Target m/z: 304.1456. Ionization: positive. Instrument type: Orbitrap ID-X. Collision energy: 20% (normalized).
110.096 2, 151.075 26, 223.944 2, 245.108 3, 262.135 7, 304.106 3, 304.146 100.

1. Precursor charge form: [M+H]+
2. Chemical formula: C16H18FN3O2
3. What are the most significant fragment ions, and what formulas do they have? 262.135 C14H17FN3O+
4. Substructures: amide, benzene ring, pyrrolidine, aryl fluoride
5. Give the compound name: 1-[1-(6-fluoro-1,3-benzoxazol-2-yl)-2-methyl-octahydropyrrolo[2,3-c]pyrrol-5-yl]ethan-1-one
6. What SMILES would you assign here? CC(=O)N1CC2CC(C)N(c3nc4ccc(F)cc4o3)C2C1
